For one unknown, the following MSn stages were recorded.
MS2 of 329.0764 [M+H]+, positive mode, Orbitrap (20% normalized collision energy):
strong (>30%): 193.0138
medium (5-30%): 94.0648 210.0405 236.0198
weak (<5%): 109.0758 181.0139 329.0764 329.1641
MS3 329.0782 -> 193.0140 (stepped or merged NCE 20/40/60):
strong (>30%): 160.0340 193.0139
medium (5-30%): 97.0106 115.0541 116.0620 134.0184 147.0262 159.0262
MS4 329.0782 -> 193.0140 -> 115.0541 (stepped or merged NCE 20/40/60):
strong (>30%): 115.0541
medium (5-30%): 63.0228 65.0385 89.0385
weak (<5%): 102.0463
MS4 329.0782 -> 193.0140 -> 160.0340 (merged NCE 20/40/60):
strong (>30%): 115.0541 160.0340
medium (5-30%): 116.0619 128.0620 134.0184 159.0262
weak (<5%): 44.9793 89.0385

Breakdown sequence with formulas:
C17H17N2OS2+ -(C7H8N2O)-> C10H9S2+ -(HS)-> C10H8S+
1. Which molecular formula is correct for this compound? C17H16N2OS2
2. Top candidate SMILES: O=C(NCCc1ccc(-c2cccs2)s1)Nc1ccccc1
